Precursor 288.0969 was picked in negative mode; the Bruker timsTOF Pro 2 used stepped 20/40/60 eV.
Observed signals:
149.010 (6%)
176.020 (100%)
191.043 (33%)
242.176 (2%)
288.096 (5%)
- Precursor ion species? [M-H]-
- Provide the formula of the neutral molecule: C12H14F3N3O2
- Major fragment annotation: 191.043 C7H6F3N2O-, 176.020 C6H3F3N2O-
- Write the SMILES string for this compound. COc1cc(C(F)(F)F)ncc1NC(=O)NCC1CC1
- State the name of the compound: 3-(cyclopropylmethyl)-1-[4-methoxy-6-(trifluoromethyl)pyridin-3-yl]urea
